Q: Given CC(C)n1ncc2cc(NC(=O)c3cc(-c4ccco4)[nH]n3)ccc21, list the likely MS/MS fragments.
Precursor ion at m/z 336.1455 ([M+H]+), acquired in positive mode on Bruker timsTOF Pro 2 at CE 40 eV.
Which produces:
ions <- data.frame(masses = c(161.0354, 134.0720, 294.0989, 105.0338, 106.0298, 267.0882, 107.0606, 77.0387, 276.0886, 133.0402),
  heights = c(100, 15, 8, 5, 4, 4, 4, 3, 3, 3))
